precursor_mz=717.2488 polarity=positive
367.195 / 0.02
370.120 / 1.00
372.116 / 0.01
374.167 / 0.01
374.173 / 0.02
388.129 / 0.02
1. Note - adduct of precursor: [2M+Na]+
2. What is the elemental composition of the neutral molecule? C17H21N3O3S
3. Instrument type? Bruker timsTOF Pro 2
4. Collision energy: 20/40/60 eV combined
5. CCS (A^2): 258.1
